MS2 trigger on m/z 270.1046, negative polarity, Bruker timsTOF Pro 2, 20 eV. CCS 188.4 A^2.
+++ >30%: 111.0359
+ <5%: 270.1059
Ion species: [M-H]-. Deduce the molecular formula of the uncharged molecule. C15H14FN3O. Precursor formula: C15H13FN3O-. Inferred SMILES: O=C(Nc1ccncc1F)NC1CC1c1ccccc1.
